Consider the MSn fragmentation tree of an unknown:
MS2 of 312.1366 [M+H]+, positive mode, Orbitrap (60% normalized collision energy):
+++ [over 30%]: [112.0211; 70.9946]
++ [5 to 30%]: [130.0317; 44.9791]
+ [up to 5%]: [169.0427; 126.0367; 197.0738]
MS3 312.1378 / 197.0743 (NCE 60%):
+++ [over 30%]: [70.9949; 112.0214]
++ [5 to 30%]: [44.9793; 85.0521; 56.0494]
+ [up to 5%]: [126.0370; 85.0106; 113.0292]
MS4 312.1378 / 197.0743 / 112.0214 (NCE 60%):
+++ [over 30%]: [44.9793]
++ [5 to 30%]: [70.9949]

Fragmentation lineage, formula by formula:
C14H22N3O3S+, minus C5H9NO2 gives C9H13N2OS+, minus C4H7NO gives C5H6NS+
{"formula": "C14H21N3O3S", "smiles": "Cc1nc(CN2CCOC(C(=O)N3CCOCC3)C2)cs1"}
